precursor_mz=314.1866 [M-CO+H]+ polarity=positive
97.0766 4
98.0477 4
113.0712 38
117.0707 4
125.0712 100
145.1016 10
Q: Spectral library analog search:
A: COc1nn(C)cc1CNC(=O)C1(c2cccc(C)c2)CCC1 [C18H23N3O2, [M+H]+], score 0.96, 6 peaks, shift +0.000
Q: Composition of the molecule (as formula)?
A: C19H23N3O3
Q: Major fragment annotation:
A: 145.1016 C11H13+, 125.0712 C6H9N2O+, 113.0712 C5H9N2O+
Q: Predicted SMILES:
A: COCCn1nc(C(=O)NC2CCCCc3ccccc32)ccc1=O
Q: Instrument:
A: Bruker timsTOF Pro 2
Q: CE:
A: 40 eV
Q: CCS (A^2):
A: 178.0
